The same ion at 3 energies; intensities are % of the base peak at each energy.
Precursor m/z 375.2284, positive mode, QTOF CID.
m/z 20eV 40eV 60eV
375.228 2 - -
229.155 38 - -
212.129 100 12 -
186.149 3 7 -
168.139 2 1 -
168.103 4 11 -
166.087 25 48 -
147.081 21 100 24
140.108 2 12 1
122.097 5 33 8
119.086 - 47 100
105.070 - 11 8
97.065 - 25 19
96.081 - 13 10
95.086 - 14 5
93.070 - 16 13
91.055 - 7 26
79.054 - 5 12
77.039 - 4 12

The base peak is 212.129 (C11H18NO3+) when the collision energy is low and 119.086 (C9H11+) when it is high.
ADDUCT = [M+H]+
FRAGMENTS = 229.155 C11H21N2O3+, 212.129 C11H18NO3+, 168.103 C9H14NO2+, 166.087 C9H12NO2+, 147.081 C10H11O+, 140.108 C8H14NO+, 122.097 C8H12N+, 119.086 C9H11+
FORMULA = C21H30N2O4
SMILES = CCOC1CC(O)C12CCN(C(=O)NC1COc3c1ccc(C)c3C)CC2
